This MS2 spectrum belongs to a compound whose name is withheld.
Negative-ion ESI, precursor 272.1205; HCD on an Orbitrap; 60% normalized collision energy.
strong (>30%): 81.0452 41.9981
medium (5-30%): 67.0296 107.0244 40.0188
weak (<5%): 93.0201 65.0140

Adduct [M-H]- -> M = 272.1205 + 1.0073 = 273.1278 Da
At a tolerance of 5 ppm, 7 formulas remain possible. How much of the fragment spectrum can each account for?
C15H16FN3O +0.1 ppm, 97%
C7H20FN5O3S +2.5 ppm, 27%
C12H17F2N3O2 -4.1 ppm, 97%
C18H15N3 +4.3 ppm, 70%
C10H16F5N3 +4.9 ppm, 67%
Both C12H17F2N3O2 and C15H16FN3O rationalize the MS/MS pattern to the same extent, and the correct formula is C15H16FN3O (+0.1 ppm, RDBE 9).
The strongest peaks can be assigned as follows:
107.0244 C5H3N2O-, loss of C10H12FN
81.0452 C4H5N2-, loss of C11H10FNO
67.0296 C3H3N2-, loss of C12H12FNO
65.0140 C3HN2-, loss of C12H14FNO
41.9981 CNO-, loss of C14H15FN2; cyanate
40.0188 C2H2N-, loss of C13H13FN2O
Identified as N-[2-(4-fluorophenyl)-2-methylcyclopropyl]-2-(1H-pyrazol-5-yl)acetamide (C15H16FN3O); SMILES: CC1(c2ccc(F)cc2)CC1NC(=O)Cc1ccn[nH]1
Exact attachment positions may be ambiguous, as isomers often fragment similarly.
